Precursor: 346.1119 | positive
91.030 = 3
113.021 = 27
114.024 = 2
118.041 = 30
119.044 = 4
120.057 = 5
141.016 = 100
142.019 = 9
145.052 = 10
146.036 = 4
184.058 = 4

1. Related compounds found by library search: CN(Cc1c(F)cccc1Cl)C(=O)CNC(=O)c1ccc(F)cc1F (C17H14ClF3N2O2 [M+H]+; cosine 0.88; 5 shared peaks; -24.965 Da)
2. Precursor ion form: [M+H]+
3. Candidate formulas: C11H16F5N5S (-0.1 ppm), C16H13F2N5O2 (+2.6 ppm), C10H16ClN9O3 (-5.3 ppm), C12H20N5O3PS (+6.3 ppm); 73 CHNOPSFCl formulas within 10 ppm
4. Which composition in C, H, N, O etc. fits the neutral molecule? C16H13F2N5O2
5. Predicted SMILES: c1cc(F)cc(F)c1C(=O)NCCNC(=O)c1nccn2ccnc12
6. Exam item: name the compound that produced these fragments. 2,4-difluoro-N-[2-({imidazo[1,2-a]pyrazin-8-yl}formamido)ethyl]benzamide
7. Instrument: Bruker timsTOF Pro 2
8. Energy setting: 60 eV
9. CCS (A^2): 178.0
